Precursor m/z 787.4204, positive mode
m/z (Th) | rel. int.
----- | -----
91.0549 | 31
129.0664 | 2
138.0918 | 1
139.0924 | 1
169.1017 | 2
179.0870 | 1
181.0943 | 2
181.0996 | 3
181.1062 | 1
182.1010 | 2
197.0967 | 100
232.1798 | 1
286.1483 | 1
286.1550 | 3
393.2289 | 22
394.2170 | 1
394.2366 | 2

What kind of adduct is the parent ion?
[2M+H]+
Empirical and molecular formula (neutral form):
C23H27N3O3
Anything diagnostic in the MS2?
91.0549 = benzyl/tropylium
Note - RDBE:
12
Translate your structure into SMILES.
C1C(=O)NCC12CCN(C(=O)NC(c1ccccc1)c1ccccc1OC)CC2
MS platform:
Bruker timsTOF Pro 2
CE:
60 eV
CCS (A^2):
282.6
